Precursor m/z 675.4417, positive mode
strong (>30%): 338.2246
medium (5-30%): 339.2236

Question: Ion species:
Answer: [2M+H]+
Question: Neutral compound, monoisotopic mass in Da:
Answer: 337.2166
Question: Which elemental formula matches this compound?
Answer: C18H28FN3O2
Question: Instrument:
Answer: Bruker timsTOF Pro 2
Question: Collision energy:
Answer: 20 eV
Question: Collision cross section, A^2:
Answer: 255.7
